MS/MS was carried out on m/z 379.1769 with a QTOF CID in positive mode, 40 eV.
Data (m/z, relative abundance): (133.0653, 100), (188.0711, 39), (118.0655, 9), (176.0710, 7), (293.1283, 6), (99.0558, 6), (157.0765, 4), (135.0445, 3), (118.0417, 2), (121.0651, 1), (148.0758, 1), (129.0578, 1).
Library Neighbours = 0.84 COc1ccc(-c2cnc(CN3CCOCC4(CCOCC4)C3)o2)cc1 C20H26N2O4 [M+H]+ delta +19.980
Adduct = [M+H]+
Neutral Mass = 378.1692
Formula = C21H22N4O3
Smiles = COc1ccc(-c2cnc(CNc3ccccc3CN3CCNC3=O)o2)cc1
